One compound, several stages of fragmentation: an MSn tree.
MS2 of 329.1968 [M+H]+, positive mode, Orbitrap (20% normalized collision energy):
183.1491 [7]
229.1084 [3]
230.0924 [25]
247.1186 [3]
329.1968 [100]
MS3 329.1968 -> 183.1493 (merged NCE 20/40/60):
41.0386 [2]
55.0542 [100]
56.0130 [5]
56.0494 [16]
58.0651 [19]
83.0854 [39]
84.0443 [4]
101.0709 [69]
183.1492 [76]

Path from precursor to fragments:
C18H25N4O2+ -(C8H6N2O)-> C10H19N2O+
1. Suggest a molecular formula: C18H24N4O2
2. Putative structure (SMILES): O=C(NCCCNC1CCCCC1)c1nc(=O)c2ccccc2[nH]1
